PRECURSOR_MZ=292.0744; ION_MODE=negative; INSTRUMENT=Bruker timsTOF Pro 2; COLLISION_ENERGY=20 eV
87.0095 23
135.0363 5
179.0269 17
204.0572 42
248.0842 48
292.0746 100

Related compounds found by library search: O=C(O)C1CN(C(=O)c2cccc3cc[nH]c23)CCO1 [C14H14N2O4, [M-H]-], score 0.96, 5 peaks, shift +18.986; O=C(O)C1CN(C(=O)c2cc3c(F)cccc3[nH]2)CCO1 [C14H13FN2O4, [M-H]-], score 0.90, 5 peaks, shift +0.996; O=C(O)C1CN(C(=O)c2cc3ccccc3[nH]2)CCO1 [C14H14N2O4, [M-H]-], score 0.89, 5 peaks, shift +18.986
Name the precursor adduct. [M-H]-
Formula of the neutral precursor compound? C13H12FN3O4
Which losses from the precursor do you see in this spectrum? CO2 (carbon dioxide) to 248.0842
SMILES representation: [nH]1cnc2c(C(=O)N3CCOC(C(=O)O)C3)cc(F)cc12
